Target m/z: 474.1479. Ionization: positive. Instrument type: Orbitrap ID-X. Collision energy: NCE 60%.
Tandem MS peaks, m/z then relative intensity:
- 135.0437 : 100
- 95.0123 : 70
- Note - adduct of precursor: [M+H]+
- Anyone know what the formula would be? C26H23N3O4S
- Write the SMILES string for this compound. COc1ccc(C(=O)c2sc(N3CCN(C(=O)c4ccco4)CC3)nc2-c2ccccc2)cc1
